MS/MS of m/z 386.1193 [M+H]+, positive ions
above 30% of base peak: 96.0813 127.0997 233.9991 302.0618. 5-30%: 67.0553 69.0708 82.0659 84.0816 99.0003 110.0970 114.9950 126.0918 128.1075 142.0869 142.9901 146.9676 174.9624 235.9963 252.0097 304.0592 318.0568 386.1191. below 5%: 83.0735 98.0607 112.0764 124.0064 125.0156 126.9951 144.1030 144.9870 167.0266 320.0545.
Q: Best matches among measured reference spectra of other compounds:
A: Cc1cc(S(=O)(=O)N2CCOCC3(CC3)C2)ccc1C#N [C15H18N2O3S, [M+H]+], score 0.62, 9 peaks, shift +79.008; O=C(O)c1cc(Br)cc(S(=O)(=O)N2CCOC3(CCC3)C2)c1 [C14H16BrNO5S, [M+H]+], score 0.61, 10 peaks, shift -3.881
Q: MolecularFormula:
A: C18H24ClNO4S
Q: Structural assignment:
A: O=S(=O)(c1cc(Cl)ccc1OCCC1CC1)N1CCOCC2(CC2)C1
Q: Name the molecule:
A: 8-[5-chloro-2-(2-cyclopropylethoxy)benzenesulfonyl]-5-oxa-8-azaspiro[2.6]nonane
Q: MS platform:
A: Bruker timsTOF Pro 2
Q: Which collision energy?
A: 20/40/60 eV combined
Q: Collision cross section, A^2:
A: 182.9
